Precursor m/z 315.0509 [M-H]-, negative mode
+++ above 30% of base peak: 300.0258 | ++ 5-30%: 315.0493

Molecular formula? C16H12O7
Class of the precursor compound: Flavonoids / O-methylated flavonoids
What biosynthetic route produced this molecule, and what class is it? Shikimates and Phenylpropanoids / Flavonoids / Flavones
2D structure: COc1c(O)cc2oc(-c3ccc(O)c(O)c3)cc(=O)c2c1O
Name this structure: 6-Methoxyluteolin
Instrument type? Orbitrap ID-X
CE: 30% (normalized)
